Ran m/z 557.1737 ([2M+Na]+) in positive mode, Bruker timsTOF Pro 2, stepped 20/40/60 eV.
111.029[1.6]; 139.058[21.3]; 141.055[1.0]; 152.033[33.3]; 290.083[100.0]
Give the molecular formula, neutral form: C13H17NO3S. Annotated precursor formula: C26H34N2NaO6S2+. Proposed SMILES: Cc1cc(C(C)NC(=O)C2(C(=O)O)CC2)c(C)s1.
